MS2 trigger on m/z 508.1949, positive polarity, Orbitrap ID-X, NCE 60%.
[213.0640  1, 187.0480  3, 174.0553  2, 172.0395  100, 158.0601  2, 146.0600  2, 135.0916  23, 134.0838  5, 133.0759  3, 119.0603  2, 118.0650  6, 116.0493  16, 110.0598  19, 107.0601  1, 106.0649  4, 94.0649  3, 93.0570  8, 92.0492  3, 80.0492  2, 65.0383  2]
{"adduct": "[M+H]+", "neutral_mass": "507.1882", "formula": "C27H24F3N5O2", "fragments": "172.0395 C10H6NO2+; 135.0916 C8H11N2+; 118.0650 C8H8N+; 116.0493 C8H6N+; 106.0649 C7H8N+", "class": "Benzenoids > Benzene and substituted derivatives > Anilides", "smiles": "O=C(Nc1cc(C(F)(F)F)ccc1N1CCN(Cc2ccccn2)CC1)c1ccc(-c2ccncc2)o1", "name": "SPHINX31"}
